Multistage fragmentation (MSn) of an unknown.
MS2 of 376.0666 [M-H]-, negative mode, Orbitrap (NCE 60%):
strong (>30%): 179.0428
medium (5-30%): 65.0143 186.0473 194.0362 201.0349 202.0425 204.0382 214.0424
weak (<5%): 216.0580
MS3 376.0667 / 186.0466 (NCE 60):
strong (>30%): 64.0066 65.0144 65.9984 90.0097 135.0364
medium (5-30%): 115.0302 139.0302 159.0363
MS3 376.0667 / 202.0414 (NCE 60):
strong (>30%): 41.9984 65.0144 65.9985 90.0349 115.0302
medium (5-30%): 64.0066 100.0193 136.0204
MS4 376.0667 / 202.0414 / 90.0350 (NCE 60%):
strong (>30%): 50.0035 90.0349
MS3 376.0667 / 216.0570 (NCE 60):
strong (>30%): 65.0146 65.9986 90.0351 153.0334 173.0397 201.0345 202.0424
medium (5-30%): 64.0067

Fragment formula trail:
C18H13ClF2N3O2-, minus C8H8ClFO2 gives C10H5FN3-
Question: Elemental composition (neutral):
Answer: C18H14ClF2N3O2
Question: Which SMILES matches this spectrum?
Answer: c1(-c2c(F)cccc2F)[nH]ncc1C(=O)NCC(O)c1cccc(Cl)c1
